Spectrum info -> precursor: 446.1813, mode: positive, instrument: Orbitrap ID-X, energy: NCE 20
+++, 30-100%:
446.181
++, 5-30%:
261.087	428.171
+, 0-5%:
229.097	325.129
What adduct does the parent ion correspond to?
[M+H]+
From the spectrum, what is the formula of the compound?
C24H23N5O4
Give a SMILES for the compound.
CCOc1ccc(-n2ccc(=O)c(C(=O)Nc3c(C)n(C)n(-c4ccccc4)c3=O)n2)cc1
